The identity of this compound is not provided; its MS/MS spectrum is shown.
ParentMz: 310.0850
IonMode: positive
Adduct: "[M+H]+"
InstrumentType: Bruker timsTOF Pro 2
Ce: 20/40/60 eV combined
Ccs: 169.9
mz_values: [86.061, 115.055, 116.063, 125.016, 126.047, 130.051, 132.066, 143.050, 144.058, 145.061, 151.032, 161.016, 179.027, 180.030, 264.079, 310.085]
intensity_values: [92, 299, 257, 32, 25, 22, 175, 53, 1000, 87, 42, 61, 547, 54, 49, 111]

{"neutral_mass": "309.0768", "formula": "C15H16ClNO4", "groups": "carboxylic acid, amide, benzene ring, morpholine, aryl chloride", "smiles": "O=C(O)C1CN(C(=O)C2CC2c2cccc(Cl)c2)CCO1"}
